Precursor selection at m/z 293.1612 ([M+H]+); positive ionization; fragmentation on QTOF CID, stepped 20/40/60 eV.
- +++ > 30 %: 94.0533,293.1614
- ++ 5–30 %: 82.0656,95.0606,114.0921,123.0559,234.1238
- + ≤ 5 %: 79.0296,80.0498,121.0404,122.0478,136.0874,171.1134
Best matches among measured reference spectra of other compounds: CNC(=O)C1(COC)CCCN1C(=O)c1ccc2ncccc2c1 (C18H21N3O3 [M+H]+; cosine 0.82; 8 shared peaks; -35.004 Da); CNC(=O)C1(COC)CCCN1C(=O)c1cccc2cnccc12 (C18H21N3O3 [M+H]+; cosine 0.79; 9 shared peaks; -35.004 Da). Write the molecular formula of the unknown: C14H20N4O3. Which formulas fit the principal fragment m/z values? 234.1238 C12H16N3O2+, 123.0559 C6H7N2O+, 114.0921 C6H12NO+, 95.0606 C5H7N2+, 94.0533 C5H6N2+. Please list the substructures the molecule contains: amide; methoxy; pyrrolidine. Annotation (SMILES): c1c(C(=O)N2CCCC2(COC)C(=O)NC)cnnc1C.
